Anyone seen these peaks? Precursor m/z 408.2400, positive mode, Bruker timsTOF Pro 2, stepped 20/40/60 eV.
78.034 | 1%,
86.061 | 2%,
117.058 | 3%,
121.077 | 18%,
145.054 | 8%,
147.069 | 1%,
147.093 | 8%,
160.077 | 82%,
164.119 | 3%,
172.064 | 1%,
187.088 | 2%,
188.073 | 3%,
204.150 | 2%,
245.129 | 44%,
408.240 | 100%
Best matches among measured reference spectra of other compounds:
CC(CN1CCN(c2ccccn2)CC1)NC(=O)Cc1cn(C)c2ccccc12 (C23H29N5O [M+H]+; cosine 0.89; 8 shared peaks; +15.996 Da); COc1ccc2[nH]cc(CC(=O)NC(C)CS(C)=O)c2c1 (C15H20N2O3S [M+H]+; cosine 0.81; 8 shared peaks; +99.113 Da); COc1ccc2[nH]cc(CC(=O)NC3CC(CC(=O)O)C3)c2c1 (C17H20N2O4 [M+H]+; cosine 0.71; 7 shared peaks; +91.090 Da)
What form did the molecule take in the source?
[M+H]+
Neutral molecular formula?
C23H29N5O2
Major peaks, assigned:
245.129 C14H17N2O2+, 160.077 C10H10NO+, 147.093 C9H11N2+, 121.077 C7H9N2+
What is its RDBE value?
12
Structure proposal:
COc1ccc2[nH]cc(CC(=O)NC(C)CN3CCN(c4ccccn4)CC3)c2c1
Can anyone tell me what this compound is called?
2-(5-methoxy-1H-indol-3-yl)-N-{1-[4-(pyridin-2-yl)piperazin-1-yl]propan-2-yl}acetamide
